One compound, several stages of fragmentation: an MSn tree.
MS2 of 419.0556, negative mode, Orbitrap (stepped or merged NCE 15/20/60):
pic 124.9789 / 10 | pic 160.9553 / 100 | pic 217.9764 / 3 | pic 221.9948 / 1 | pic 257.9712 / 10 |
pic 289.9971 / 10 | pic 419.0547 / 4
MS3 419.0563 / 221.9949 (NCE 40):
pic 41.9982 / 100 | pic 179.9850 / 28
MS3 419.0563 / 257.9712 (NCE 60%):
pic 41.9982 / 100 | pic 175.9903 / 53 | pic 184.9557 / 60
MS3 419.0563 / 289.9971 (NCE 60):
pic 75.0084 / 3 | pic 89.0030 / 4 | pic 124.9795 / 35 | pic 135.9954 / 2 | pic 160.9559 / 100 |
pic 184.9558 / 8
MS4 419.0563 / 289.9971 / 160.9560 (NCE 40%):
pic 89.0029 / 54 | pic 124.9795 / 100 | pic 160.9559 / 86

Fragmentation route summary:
C20H17Cl2N2O4-, minus C10H12ClNO gives C10H5ClNO3-
C20H17Cl2N2O4-, minus C10H11NO gives C10H6Cl2NO3-
C20H17Cl2N2O4-, minus C9H7N gives C11H10Cl2NO4-, minus C5H7NO3 gives C6H3Cl2O-
Fragmented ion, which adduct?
[M-H]-
Predicted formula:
C20H18Cl2N2O4
Suggested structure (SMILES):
COC(=O)C(Cc1c[nH]c2ccccc12)NC(=O)COc1ccc(Cl)cc1Cl
